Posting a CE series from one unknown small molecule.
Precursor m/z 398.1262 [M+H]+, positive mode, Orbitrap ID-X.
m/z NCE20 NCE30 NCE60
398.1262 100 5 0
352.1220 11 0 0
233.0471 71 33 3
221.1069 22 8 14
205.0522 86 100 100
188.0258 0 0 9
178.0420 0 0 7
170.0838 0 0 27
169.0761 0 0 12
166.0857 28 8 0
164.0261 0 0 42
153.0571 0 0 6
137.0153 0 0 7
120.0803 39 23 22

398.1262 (C21H21ClN3O3+) dominates at low energy and 205.0522 (C11H10ClN2+) at high energy.
FRAGMENTS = 352.1220 C20H19ClN3O+; 233.0471 C12H10ClN2O+; 205.0522 C11H10ClN2+; 170.0838 C11H10N2+; 169.0761 C11H9N2+; 166.0857 C9H12NO2+; 120.0803 C8H10N+
FORMULA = C21H20ClN3O3
SMILES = Cc1[nH]nc(-c2ccc(Cl)cc2)c1CC(=O)NC(Cc1ccccc1)C(=O)O
